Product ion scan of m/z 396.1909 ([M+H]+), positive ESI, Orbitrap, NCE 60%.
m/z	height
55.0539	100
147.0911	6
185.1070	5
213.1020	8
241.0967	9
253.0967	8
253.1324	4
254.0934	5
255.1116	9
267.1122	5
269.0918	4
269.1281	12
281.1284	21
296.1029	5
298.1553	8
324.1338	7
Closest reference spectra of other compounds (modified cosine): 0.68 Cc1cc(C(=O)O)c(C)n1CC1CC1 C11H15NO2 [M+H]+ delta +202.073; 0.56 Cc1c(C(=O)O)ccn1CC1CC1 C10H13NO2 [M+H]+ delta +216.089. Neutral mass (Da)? 395.1845. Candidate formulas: C17H25F4N3O3 (+1.1 ppm), C11H27F2N5O8 (+2.2 ppm), C22H25N3O4 (-2.2 ppm), C22H31ClFNS (-3.4 ppm), C17H28F3N3O2S (-4.6 ppm); 39 CHNOPSFCl formulas within 5 ppm. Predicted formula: C22H25N3O4. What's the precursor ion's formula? C22H26N3O4+. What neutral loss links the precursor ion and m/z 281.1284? C5H9NO2. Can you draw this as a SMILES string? c12c(C3CCCNC3)cc(-c3c(O)cccc3OCC3CC3)nc1NC(=O)OC2.
